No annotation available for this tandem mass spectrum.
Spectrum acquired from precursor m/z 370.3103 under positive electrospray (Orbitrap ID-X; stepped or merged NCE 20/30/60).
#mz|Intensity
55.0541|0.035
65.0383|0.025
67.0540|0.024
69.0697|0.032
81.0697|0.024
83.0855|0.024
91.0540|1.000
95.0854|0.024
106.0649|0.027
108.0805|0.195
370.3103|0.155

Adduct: [M+H]+. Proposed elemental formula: C25H39NO. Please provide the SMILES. CCCCCC=CCC=CCCCCCCCC(=O)NCc1ccccc1. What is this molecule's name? N-Benzyl Linoleamide. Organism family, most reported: Brassicaceae.
